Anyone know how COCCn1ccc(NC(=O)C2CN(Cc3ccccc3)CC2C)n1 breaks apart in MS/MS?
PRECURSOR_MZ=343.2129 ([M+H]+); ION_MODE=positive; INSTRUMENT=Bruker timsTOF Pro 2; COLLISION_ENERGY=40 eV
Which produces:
peak_list:
- [82.0666, 24]
- [83.0503, 56]
- [91.0553, 999]
- [110.0722, 51]
- [120.0818, 24]
- [142.0984, 146]
- [154.0984, 21]
- [174.1285, 42]
- [202.1236, 525]
- [206.1297, 66]
- [232.1455, 80]
- [233.1441, 22]
- [236.1398, 38]
- [325.2033, 22]
CCS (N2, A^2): 186.3
